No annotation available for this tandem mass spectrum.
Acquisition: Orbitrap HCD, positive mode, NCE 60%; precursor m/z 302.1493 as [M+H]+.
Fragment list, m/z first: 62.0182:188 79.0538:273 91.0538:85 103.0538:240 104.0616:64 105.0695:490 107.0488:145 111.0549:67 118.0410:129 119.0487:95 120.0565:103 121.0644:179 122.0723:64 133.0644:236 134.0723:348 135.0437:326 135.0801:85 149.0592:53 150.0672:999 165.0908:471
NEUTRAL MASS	301.1426
FORMULA	C16H19N3O3
NAME	N-[2-(3,4-dimethoxyphenyl)ethyl]-6-methylpyrazine-2-carboxamide
SMILES	c1(C)cncc(C(=O)NCCc2ccc(OC)c(OC)c2)n1
